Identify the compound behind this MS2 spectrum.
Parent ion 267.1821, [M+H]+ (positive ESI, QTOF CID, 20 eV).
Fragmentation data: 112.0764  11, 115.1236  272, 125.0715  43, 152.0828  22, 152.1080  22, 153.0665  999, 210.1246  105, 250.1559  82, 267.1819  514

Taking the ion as [M+H]+, the neutral mass is 267.1821 - 1.0073 = 266.1748 Da.
Within 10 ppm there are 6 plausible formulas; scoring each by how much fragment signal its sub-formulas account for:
C13H22N4O2 +2.1 ppm, 100%
C10H23FN4O3 -2.2 ppm, 17%
C11H27N2O3P -4.2 ppm, 17%
C8H23ClN8 +5.3 ppm, 31%
Anyone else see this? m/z 152.1080 fits C9H14NO+ from C13H22N4O2 but nothing from C8H23ClN8.
Formula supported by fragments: C13H22N4O2, +2.1 ppm, RDBE 5.
Interpretation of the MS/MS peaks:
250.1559 C13H20N3O2+, loss of ammonia (H3N)
210.1246 C10H16N3O2+, loss of C3H7N
153.0665 C7H9N2O2+, loss of C6H14N2
125.0715 C6H9N2O+, loss of C7H14N2O
115.1236 C6H15N2+, loss of C7H8N2O2
The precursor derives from 1-(3,5-dimethylpiperazin-1-yl)-4-(3-methyl-1,2,4-oxadiazol-5-yl)butan-1-one (C13H22N4O2), SMILES Cc1noc(CCCC(=O)N2CC(C)NC(C)C2)n1.
